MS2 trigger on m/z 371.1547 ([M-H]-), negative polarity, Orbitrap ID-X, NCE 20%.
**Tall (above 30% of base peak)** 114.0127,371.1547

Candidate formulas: C19H24N4O2S (-0.1 ppm), C15H27ClF2N2O4 (-2.1 ppm), C24H21FN2O (-4.9 ppm); 40 CHNOPSFCl formulas within 5 ppm
Identify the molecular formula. C19H24N4O2S
Any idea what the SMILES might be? Cc1cccc(C(c2sc3nc(C)nn3c2O)N2CC(C)OC(C)C2)c1
